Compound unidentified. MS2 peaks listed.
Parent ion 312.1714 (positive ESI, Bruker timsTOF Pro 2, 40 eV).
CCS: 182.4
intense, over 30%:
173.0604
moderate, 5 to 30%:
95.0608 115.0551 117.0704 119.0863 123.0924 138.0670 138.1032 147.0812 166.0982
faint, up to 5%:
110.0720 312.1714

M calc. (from [M+H]+): 312.1714 - 1.0073 = 311.1641 Da
Taking C18H21N3O2 from the 24 candidates at 10 ppm (+2.4 ppm error, RDBE 10).
Product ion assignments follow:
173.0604 C11H9O2+, loss of C7H13N3
166.0982 C8H12N3O+, loss of C10H10O
138.1032 C7H12N3+, loss of C11H10O2
138.0670 C6H8N3O+, loss of C12H14O
123.0924 C7H11N2+, loss of C11H11NO2
119.0863 C9H11+, loss of C9H11N3O2
117.0704 C9H9+, loss of C9H13N3O2
115.0551 C9H7+, loss of C9H15N3O2
95.0608 C5H7N2+, loss of C13H15NO2
Matched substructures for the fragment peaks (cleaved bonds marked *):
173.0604 *C(=O)c1oc2c(C)cccc2c1C
166.0982 *C(=O)Nc1c(C)nn(CC)c1C
138.1032 *Nc1c(C)nn(CC)c1C
138.0670 *C(=O)Nc1c(C)nn(*)c1C
We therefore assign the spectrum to c1(C)cccc2c(C)c(C(=O)Nc3c(C)nn(CC)c3C)oc12, a compound of formula C18H21N3O2.
